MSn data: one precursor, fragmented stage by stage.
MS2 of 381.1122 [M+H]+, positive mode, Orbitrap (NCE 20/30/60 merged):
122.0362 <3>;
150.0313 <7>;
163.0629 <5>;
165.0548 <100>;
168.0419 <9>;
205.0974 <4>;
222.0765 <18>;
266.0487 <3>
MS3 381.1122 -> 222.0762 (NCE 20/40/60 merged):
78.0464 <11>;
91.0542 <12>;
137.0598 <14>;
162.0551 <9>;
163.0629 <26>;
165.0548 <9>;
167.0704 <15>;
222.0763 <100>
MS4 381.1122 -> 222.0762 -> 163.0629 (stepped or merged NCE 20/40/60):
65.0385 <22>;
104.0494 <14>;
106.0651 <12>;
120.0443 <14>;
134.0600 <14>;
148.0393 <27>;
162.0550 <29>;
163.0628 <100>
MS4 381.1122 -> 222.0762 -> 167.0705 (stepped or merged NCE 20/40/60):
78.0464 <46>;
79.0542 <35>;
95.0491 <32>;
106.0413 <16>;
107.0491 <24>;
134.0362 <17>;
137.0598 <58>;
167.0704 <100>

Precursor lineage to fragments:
C17H21N2O6S+ -(C6H9NO2S)-> C11H12NO4+ -(C2H3O2)-> C9H9NO2+
C17H21N2O6S+ -(C6H9NO2S)-> C11H12NO4+ -(C2HNO)-> C9H11O3+
Formula	C17H20N2O6S
Class	Organic acids and derivatives > Carboxylic acids and derivatives > Amino acids, peptides, and analogues
Smiles	COc1cccc(OC)c1C(=O)NC1C(=O)N2C1SC(C)(C)C2C(=O)O
Name	methicillin
Reported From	Tanacetum argenteum
